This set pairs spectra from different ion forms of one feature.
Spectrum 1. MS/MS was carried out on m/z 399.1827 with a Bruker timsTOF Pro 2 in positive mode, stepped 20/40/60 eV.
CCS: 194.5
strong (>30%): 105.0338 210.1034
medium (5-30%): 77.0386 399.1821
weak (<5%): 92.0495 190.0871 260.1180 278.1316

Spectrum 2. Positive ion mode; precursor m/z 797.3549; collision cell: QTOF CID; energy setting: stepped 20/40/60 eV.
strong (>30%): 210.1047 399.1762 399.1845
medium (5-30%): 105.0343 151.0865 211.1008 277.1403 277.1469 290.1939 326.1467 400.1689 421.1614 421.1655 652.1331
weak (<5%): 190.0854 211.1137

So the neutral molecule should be 398.1754 from 399.1827 as [M+H]+; 398.1738 from 797.3549 as [2M+H]+.
FORMULA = C24H22N4O2
FRAGMENTS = from the [2M+H]+ precursor, 277.1469 C17H17N4+; 190.0854 C11H12NO2+; 105.0343 C7H5O+
SMILES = O=C(CCCNC(=O)c1ccccc1)Nc1ccccc1-c1nc2ccccc2[nH]1
